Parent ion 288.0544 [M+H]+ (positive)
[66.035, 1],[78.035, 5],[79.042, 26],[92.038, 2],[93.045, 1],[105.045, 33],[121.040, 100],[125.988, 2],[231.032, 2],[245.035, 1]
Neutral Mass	287.0462
Candidate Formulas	C11H13NO6S (+2.7 ppm), C14H10ClN3O2 (+3.4 ppm), C7H12F2N3O5P (-4.0 ppm); 41 CHNOPSFCl formulas within 10 ppm
Formula	C14H10ClN3O2
Groups	methoxy, benzene ring, pyridine, aryl chloride
Smiles	COc1ccc(Cl)cc1-c1nc(-c2ccncc2)no1
Instrument	Bruker timsTOF Pro 2
Collision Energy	60 eV
Ccs	171.8
